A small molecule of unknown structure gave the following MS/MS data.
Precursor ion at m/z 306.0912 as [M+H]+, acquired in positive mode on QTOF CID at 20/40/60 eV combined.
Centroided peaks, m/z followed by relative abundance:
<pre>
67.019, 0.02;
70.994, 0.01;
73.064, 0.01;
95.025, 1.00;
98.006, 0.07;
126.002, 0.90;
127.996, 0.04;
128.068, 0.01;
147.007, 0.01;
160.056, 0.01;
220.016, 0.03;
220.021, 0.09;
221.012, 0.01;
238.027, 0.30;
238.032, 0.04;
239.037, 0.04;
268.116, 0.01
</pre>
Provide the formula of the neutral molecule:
C14H15N3O3S
In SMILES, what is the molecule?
O=C(O)c1csc(NC(=O)c2ccnn2C2CCCC2)c1
